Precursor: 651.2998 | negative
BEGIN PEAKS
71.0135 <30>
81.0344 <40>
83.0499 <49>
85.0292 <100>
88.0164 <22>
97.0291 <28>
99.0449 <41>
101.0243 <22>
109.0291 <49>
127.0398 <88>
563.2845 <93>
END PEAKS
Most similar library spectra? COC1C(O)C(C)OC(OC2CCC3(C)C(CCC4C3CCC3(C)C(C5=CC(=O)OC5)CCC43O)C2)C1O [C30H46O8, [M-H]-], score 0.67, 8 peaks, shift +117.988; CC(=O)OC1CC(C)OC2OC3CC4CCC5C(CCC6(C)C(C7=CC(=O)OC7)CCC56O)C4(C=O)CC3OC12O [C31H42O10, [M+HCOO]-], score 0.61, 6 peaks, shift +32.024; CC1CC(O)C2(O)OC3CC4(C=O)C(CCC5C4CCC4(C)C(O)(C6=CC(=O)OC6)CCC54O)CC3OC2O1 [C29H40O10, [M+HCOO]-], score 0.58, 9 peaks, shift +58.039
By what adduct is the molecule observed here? [M+HCOO]-
Formula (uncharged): C32H46O11
What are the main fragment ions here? 563.2845 C30H43O10-, 127.0398 C6H7O3-, 109.0291 C6H5O2-, 99.0449 C5H7O2-, 85.0292 C4H5O2-, 83.0499 C5H7O-, 81.0344 C5H5O-, 71.0135 C3H3O2-
Class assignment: Steroids and steroid derivatives / Steroidal glycosides
Detected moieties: ester; lactone; alcohol; methoxy; steroid-type tetracycle
Annotation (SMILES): COC1C(O)C(C)OC(OC2C=C3C(OC(C)=O)CC4(O)C(CCC5(C)C(C6=CC(=O)OC6)CCC54O)C3(C)CC2)C1O
MS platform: Orbitrap ID-X
CE: NCE 15/20/60 merged
